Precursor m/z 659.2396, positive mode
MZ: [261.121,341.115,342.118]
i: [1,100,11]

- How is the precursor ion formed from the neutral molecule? [2M+Na]+
- Write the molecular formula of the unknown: C13H22N2O5S
- Inferred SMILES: CS(=O)(=O)N1CCCCC1C(=O)N1CCCC(C(=O)O)C1
- Instrument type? Bruker timsTOF Pro 2
- Which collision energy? 60 eV
- CCS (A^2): 230.3
